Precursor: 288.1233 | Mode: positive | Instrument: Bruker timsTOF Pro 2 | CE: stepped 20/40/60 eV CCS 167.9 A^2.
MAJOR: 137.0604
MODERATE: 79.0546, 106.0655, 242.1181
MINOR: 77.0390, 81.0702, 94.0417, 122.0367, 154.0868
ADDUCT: [M+H]+
NEUTRAL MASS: 287.1158
PRECURSOR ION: C16H18NO4+
FRAGMENTS: 242.1181 C15H16NO2+; 137.0604 C8H9O2+; 106.0655 C7H8N+
NEUTRAL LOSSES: CH2O2 (formic acid (or H2O + CO)) to 242.1181
FORMULA: C16H17NO4
RDBE: 9
GROUPS: carboxylic acid, amide, benzene ring, furan
SMILES: CCc1oc(C(=O)NC(C(=O)O)c2ccccc2)cc1C
